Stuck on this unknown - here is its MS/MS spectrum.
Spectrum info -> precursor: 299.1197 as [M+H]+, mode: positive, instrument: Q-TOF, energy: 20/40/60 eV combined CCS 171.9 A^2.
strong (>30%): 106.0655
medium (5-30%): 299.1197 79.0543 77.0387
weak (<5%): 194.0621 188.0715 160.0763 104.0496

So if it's [M+H]+, the molecule itself is 299.1197 - 1.0073 = 298.1124 Da.
36 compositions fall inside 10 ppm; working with C17H15FN2O2 (+2.2 ppm; RDBE 11).
Main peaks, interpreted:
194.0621 C10H9FNO2+, loss of C7H7N
106.0655 C7H8N+, loss of C10H8FNO2
79.0543 C6H7+, loss of C11H9FN2O2
77.0387 C6H5+, loss of C11H11FN2O2; phenyl
Match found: C17H15FN2O2 / C1C(C(=O)Nc2ccc(F)cc2)CC(=O)N1c1ccccc1
